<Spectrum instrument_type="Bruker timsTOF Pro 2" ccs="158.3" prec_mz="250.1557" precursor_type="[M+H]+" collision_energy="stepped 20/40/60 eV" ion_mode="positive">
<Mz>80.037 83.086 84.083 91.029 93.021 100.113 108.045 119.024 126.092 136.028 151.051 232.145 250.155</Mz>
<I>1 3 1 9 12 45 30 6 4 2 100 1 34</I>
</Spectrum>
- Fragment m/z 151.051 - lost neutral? C6H13N
- Anyone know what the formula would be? C13H19N3O2
- What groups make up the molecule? methoxy; urea; pyridine; piperidine
- Candidate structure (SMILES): COc1cccc(NC(=O)N2CCC(C)CC2)n1
